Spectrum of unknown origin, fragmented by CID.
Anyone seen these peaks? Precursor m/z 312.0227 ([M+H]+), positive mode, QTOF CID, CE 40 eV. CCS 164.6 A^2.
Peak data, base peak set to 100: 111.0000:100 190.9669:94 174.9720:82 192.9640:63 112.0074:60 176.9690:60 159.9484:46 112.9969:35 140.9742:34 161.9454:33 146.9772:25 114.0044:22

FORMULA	C11H15Cl2NO3S
SMILES	COc1cc(Cl)c(S(=O)(=O)NCC(C)C)cc1Cl
NAME	2,5-dichloro-4-methoxy-N-(2-methylpropyl)benzene-1-sulfonamide
